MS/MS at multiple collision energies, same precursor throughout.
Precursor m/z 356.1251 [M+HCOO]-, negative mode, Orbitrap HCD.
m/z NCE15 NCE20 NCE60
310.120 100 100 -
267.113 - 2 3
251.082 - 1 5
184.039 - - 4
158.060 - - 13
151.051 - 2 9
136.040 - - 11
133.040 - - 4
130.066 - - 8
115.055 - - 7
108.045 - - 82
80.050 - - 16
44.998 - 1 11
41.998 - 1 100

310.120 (C17H16N3O3-) dominates at low energy and 41.998 (CNO-) at high energy.
Formula	C17H17N3O3
Smiles	Cc1cc(C(=O)N2Cc3ccccc3CC2C(N)=O)cc(=O)[nH]1
Name	(3S)-2-(2-hydroxy-6-methylpyridine-4-carbonyl)-1,2,3,4-tetrahydroisoquinoline-3-carboxamide
